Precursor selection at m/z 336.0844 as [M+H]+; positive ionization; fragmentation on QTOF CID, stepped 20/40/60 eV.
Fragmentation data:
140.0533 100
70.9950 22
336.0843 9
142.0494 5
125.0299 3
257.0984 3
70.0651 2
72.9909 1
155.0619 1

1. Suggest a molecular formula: C15H17N3O2S2
2. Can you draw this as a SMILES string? CCCc1nc(CN(c2cccc(C#N)c2)S(C)(=O)=O)cs1
